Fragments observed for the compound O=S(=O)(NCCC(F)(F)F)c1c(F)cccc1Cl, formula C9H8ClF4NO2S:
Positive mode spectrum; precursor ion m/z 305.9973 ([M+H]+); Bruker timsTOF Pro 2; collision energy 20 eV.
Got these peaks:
tall | 192.953
medium | 128.990 / 144.986
short | 306.000
Ion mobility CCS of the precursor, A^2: 150.5
